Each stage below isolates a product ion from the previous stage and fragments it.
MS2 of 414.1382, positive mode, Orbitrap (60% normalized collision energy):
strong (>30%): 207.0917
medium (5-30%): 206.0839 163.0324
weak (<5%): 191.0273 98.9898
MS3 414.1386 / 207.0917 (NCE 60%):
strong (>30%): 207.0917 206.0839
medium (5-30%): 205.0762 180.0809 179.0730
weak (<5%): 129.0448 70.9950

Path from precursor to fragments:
C23H20N5OS+, minus C9H9N3OS gives C14H11N2+
Q: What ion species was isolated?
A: [M+H]+
Q: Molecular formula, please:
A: C23H19N5OS
Q: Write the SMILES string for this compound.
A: O=C(Cc1csc(-n2cccc2)n1)NC(c1ccccc1)c1nc2ccccc2[nH]1
